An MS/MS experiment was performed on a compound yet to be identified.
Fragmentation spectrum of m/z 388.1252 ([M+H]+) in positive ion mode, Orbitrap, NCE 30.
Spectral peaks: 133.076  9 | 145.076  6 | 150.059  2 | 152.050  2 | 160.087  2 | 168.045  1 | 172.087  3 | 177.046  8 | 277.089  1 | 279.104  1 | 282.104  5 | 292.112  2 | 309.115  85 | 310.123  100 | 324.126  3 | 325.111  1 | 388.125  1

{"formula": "C18H18FN5O2S", "smiles": "COc1cc(F)ccc1-c1ncnc(Nc2cccc(CS(C)(=N)=O)c2)n1", "name": "Atuveciclib"}
